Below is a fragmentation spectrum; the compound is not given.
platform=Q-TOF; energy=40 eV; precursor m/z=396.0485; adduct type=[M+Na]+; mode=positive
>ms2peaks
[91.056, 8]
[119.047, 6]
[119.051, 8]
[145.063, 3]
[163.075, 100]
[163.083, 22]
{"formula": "C16H14F3NO4S", "name": "N-[1-(2,3-dihydro-1,4-benzodioxin-6-yl)ethyl]-2,3,4-trifluorobenzene-1-sulfonamide", "smiles": "CC(NS(=O)(=O)c1ccc(F)c(F)c1F)c1ccc2c(c1)OCCO2"}
